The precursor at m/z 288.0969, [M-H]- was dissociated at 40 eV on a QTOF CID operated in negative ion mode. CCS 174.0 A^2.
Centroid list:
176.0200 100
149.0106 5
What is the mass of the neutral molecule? 289.1038. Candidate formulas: C12H14F3N3O2 (+1.3 ppm), C9H15F4N3O3 (-2.7 ppm), C17H17ClFN (+2.8 ppm), C9H16ClN7O2 (-4.2 ppm), C14H21ClFNS (-8.8 ppm); 28 CHNOPSFCl formulas within 10 ppm. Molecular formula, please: C12H14F3N3O2. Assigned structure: COc1cc(C(F)(F)F)ncc1NC(=O)NCC1CC1.
